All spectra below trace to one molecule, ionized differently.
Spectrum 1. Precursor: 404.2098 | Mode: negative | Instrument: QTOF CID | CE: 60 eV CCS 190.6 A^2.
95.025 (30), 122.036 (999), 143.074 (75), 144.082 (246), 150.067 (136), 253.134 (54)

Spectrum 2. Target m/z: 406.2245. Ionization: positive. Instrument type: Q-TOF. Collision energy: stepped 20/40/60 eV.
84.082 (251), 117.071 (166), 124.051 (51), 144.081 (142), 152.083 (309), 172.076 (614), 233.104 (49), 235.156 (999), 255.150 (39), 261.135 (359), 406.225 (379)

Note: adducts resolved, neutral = 405.2171 from 404.2098 as [M-H]-; 405.2172 from 406.2245 as [M+H]+.
Which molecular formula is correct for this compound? C23H27N5O2
Main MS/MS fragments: from the [M+H]+ precursor, 261.135 C13H17N4O2+; 235.156 C12H19N4O+; 172.076 C11H10NO+; 152.083 C7H10N3O+; 84.082 C5H10N+
Write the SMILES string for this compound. Cc1cc(C)c2cc(C(=O)N3CCCC(n4ncc(N5CCC5)cc4=O)C3)[nH]c2c1
